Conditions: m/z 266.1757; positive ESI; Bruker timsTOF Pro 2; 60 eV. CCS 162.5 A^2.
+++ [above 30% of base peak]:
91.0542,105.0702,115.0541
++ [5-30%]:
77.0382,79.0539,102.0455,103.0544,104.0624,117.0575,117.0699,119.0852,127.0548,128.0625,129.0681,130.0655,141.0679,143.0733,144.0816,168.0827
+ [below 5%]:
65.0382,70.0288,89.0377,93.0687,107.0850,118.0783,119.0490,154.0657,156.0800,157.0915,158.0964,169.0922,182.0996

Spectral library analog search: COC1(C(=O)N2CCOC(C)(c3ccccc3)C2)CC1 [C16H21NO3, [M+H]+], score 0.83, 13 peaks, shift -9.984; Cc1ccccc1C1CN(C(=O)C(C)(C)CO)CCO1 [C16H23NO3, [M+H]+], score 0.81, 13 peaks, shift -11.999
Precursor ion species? [M+H]+
Formula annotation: C15H23NO3
Resolved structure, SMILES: COC(CN1CCOC(c2ccccc2C)C1)OC
Structure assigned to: 4-(2,2-dimethoxyethyl)-2-(2-methylphenyl)morpholine
